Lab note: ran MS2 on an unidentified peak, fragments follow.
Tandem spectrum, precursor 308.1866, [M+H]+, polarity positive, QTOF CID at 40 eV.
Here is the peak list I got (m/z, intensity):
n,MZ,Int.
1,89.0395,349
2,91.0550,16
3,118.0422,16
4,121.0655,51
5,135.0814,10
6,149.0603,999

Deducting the [M+H]+ adduct from the precursor gives 308.1866 - 1.0073 = 307.1793 Da.
Exam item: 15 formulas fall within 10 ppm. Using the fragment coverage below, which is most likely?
C14H26FNO5 -0.6 ppm, 100%
C17H25NO4 +3.1 ppm, 100%
C15H22FN5O -4.9 ppm, 100%
Tie-break: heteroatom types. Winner C17H25NO4 (+3.1 ppm, RDBE 6); runner-up C14H26FNO5 needs more element kinds.
Here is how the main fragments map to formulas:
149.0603 C9H9O2+, loss of C8H17NO2
121.0655 C8H9O+, loss of C9H17NO3
89.0395 C7H5+, loss of C10H21NO4
Identity: 6-(methoxymethyl)-4-[4-(methoxymethyl)benzoyl]-2,2-dimethylmorpholine, C17H25NO4, structure COCc1ccc(C(=O)N2CC(COC)OC(C)(C)C2)cc1.
